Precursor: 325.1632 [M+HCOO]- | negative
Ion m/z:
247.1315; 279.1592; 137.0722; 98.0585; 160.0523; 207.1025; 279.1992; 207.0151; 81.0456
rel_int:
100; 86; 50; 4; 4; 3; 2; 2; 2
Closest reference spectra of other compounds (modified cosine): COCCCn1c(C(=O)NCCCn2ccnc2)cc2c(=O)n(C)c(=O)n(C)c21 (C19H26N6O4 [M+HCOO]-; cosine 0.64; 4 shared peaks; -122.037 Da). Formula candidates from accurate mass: C12H20N6O2 (+0.8 ppm), C9H21FN6O3 (-3.3 ppm), C7H21ClN10 (+3.9 ppm), C14H26F2OS (-8.0 ppm); 16 CHNOPSFCl formulas within 10 ppm. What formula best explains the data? C12H20N6O2. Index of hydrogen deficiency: 6. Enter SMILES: COCC1(C(N)=O)CCCN1Cc1nnnn1C1CC1. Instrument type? Bruker timsTOF Pro 2. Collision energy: 20 eV. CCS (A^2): 170.5.
